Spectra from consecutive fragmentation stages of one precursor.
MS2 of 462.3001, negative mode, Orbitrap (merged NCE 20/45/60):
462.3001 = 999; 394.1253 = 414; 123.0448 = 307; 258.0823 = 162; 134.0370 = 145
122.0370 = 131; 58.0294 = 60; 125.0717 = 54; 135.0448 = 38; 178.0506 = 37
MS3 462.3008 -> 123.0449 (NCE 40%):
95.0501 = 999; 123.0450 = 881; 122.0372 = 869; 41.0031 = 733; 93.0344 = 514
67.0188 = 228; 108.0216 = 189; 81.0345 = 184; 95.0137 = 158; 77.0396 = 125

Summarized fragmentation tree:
C30H40NO3- -(C23H33NO)-> C7H7O2-
Adduct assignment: [M-H]-. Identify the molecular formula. C30H41NO3. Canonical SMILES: CCC=CCC=CCC=CCC=CCC=CCC=CCCC(=O)NCCc1ccc(O)c(O)c1. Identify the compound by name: dopamine-C22:6.
